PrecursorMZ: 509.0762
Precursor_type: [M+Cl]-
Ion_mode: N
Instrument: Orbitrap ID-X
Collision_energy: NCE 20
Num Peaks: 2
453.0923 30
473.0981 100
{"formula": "C22H24BrFN4O2", "groups": "methoxy, tertiary amine, aniline nitrogen, benzene ring, piperidine, pyrimidine, aryl fluoride", "smiles": "COc1cc2c(Nc3ccc(Br)cc3F)ncnc2cc1OCC1CCN(C)CC1", "name": "Vandetanib"}
